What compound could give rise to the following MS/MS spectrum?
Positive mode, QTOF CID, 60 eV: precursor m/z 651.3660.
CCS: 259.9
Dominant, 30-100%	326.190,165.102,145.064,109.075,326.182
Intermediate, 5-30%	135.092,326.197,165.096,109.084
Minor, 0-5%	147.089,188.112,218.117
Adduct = [2M+H]+
Formula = C19H23N3O2
Smiles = Cn1cncc1C1CC(NC(=O)c2ccc3c(c2)CCC3)CCO1
Name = N-[2-(1-methyl-1H-imidazol-5-yl)oxan-4-yl]-2,3-dihydro-1H-indene-5-carboxamide
